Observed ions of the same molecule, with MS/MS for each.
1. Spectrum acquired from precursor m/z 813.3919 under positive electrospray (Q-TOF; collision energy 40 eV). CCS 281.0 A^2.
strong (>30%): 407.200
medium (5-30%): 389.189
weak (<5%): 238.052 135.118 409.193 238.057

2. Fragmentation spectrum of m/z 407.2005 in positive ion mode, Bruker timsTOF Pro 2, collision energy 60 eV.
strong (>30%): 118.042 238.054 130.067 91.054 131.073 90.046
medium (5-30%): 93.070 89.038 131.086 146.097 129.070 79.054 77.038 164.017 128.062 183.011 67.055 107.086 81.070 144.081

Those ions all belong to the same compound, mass 406.1923 from 813.3919 as [2M+H]+; 406.1932 from 407.2005 as [M+H]+.
Question: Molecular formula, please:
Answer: C21H30N2O4S
Question: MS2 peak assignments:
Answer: from the [2M+H]+ precursor, 407.200 C21H31N2O4S+; 389.189 C21H29N2O3S+
Question: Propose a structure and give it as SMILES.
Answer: Cc1ccc(S(=O)(=O)NC2CC2)cc1C(=O)NCC1CCC2(CCCCC2)O1
Question: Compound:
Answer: 5-(cyclopropylsulfamoyl)-2-methyl-N-({1-oxaspiro[4.5]decan-2-yl}methyl)benzamide
